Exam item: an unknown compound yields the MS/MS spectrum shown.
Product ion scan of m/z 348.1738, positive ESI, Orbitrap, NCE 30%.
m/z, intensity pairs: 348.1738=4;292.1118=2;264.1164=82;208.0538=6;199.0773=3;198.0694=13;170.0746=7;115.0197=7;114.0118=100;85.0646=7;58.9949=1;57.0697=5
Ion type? [M+H]+. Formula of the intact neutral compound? C18H25N3O2S. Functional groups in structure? amide; benzene ring. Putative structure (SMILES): CCCCC(=O)Nc1nnc(COc2ccc(C(C)(C)C)cc2)s1.
